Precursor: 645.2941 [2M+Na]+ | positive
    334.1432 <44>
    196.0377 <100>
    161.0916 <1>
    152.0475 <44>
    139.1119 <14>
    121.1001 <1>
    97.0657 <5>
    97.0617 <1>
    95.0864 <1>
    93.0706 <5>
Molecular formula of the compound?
C19H21NO3
Major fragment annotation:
196.0377 C10H7NNaO2+, 152.0475 C9H7NNa+, 139.1119 C9H15O+, 97.0657 C6H9O+, 93.0706 C7H9+
Detected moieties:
ester; benzene ring; pyridine
Molecular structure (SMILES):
CC1(C)C2OCCCC2C1OC(=O)c1nccc2ccccc12
MS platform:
Bruker timsTOF Pro 2
Energy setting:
60 eV
Collision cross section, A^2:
252.3
